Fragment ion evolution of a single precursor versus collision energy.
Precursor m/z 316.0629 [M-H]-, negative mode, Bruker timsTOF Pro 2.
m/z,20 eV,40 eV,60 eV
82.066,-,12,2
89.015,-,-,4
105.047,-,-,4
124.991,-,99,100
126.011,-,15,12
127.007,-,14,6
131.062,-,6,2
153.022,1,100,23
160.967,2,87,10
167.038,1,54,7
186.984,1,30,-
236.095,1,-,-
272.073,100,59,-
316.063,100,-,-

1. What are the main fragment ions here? 272.073 C12H16Cl2N3-; 186.984 C7H5Cl2N2-; 167.038 C8H8ClN2-; 160.967 C5H3Cl2N2-; 153.022 C7H6ClN2-; 127.007 C5H4ClN2-; 82.066 C5H8N-
2. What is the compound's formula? C13H17Cl2N3O2
3. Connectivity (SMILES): CCC(C(=O)O)N1CCN(c2ncc(Cl)cc2Cl)CC1
